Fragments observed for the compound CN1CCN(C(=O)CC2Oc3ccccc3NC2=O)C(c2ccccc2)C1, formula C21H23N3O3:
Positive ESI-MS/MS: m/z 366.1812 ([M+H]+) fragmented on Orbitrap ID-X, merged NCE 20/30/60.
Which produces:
Major [above 30% of base peak]: 120.0443 [C7H6NO+]; 148.0391 [C8H6NO2+]; 177.1386 [C11H17N2+]; 233.0922 [C12H13N2O3+]
Moderate [5-30%]: 124.0392 [C6H6NO2+]; 134.0963 [C9H12N+]; 172.0393 [C10H6NO2+]; 190.0498 [C10H8NO3+]; 366.1816 [C21H24N3O3+]
Minor [below 5%]: 44.0495 [C2H6N+]; 86.0599 [C4H8NO+]; 96.0443 [C5H6NO+]; 144.0443 [C9H6NO+]; 160.1121 [C11H14N+]; 161.0708 [C9H9N2O+]; 166.0498 [C8H8NO3+]; 171.0552 [C10H7N2O+]; 189.0658 [C10H9N2O2+]; 215.0815 [C12H11N2O2+]; 247.1078 [C13H15N2O3+]
